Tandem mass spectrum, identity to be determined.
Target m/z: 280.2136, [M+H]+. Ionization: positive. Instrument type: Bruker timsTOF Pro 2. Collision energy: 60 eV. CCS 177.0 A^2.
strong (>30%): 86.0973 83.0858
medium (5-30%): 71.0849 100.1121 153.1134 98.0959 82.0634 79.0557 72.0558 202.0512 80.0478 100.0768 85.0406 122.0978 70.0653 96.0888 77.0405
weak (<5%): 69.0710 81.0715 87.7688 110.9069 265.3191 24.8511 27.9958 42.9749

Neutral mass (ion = [M+H]+): 280.2136 - 1.0073 = 279.2063 Da.
Formula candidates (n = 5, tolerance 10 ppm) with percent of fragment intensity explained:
C14H25N5O +1.5 ppm, 93%
C11H26FN5O2 -2.6 ppm, 79%
C12H30N3O2P -4.4 ppm, 77%
C13H30ClN3O -5.1 ppm, 38%
C13H29NO5 +6.3 ppm, 41%
The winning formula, C14H25N5O, shows a +1.5 ppm deviation and RDBE 5.
Going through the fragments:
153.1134 C7H13N4+, loss of C7H13NO
100.1121 C6H14N+, loss of C8H12N4O
98.0959 C6H12N+, loss of C8H14N4O
86.0973 C5H12N+, loss of C9H14N4O
83.0858 C6H11+, loss of C8H15N5O
82.0634 C5H8N+, loss of C9H18N4O
71.0849 C5H11+, loss of C9H15N5O
In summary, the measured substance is CCC(CC)NC(=O)Cn1nnnc1C1CCCCC1, of composition C14H25N5O.
